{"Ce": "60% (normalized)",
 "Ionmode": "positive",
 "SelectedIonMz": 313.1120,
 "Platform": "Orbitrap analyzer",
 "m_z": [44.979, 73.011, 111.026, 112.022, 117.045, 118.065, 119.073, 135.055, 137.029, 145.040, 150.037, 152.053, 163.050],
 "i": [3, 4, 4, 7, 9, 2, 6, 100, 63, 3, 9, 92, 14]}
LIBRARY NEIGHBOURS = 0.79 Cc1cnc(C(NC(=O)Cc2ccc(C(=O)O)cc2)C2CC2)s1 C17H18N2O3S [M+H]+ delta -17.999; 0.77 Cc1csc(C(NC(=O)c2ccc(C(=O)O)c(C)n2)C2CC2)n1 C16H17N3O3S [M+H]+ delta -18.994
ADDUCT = [M+H]+
FORMULA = C16H16N4OS
PRECURSOR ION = C16H17N4OS+
FRAGMENTS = 152.053 C8H10NS+; 150.037 C8H8NS+; 137.029 C7H7NS+
GROUPS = amide; pyridine; pyrrolidine; thiazole
SMILES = Cc1csc(C2CCCN2C(=O)c2ccc3cc[nH]c3n2)n1
